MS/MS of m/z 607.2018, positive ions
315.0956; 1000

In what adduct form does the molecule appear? [2M+Na]+
Elemental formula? C14H16N2O5
Instrument: Bruker timsTOF Pro 2
Collision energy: 40 eV
Collision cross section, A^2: 234.8
